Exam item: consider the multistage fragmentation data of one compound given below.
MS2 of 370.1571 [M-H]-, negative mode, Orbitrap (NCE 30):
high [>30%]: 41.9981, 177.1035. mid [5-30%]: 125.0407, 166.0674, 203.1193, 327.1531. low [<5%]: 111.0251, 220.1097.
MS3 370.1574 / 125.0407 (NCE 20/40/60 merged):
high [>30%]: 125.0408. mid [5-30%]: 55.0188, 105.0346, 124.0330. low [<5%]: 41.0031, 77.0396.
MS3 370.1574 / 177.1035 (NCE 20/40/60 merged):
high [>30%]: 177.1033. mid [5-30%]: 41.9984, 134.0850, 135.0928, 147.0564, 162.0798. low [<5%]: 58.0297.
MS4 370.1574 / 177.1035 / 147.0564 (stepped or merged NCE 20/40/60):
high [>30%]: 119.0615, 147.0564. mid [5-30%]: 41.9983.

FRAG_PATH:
C20H21FN3O3-, minus C13H15N3O2 gives C7H6FO-
C20H21FN3O3-, minus C10H8FNO2 gives C10H13N2O-, minus C2H6 gives C8H7N2O-
{"formula": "C20H22FN3O3", "smiles": "CC(=O)Nc1c(C)cc(NC(=O)NC2COc3ccc(F)cc3C2)cc1C"}
